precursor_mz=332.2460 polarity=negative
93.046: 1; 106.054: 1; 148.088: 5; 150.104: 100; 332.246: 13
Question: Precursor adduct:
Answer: [M-H]-
Question: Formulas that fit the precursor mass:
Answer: C18H31N5O (+1.2 ppm), C16H36N3O2P (-3.7 ppm), C17H36ClN3O (-4.2 ppm), C17H35NO5 (+5.3 ppm), C15H35N5OS (-8.9 ppm); 8 CHNOPSFCl formulas within 10 ppm
Question: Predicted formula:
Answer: C18H31N5O
Question: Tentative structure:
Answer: CC1(C)CC(NC(=O)N2CCCCC2c2ncc[nH]2)CC(C)(C)N1
Question: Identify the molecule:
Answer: 2-(1H-imidazol-2-yl)-N-(2,2,6,6-tetramethylpiperidin-4-yl)piperidine-1-carboxamide
Question: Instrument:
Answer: Bruker timsTOF Pro 2
Question: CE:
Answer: stepped 20/40/60 eV
Question: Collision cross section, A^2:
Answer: 190.4
